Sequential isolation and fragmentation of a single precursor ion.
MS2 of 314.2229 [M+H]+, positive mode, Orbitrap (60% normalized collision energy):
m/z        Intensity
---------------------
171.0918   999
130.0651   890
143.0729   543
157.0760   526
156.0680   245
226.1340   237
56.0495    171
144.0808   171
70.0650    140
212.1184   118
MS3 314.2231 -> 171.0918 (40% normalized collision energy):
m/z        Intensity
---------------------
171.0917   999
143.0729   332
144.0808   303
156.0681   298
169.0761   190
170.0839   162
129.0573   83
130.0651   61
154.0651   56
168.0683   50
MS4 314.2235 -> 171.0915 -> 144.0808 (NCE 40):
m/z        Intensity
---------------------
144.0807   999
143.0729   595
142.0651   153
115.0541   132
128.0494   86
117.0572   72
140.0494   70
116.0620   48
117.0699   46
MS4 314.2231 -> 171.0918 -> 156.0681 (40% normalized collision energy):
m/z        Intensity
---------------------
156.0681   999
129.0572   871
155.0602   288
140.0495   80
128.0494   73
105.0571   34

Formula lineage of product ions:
C19H28N3O+ -(C8H17NO)-> C11H11N2+ -(CHN)-> C10H10N+
C19H28N3O+ -(C8H17NO)-> C11H11N2+ -(CH3)-> C10H8N2+
{"formula": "C19H27N3O", "smiles": "CC(C)(C)C(O)CN1CCN(c2ccnc3ccccc23)CC1"}
